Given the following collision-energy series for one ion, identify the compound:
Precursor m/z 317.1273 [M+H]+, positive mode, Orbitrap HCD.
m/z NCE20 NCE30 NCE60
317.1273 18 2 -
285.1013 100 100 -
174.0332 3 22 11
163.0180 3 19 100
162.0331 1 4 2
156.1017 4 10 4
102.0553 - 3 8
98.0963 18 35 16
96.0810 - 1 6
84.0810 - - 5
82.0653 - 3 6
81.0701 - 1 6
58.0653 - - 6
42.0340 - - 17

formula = C12H20N4O4S
smiles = COC(=O)N1CCC(CNS(=O)(=O)c2cn(C)cn2)CC1
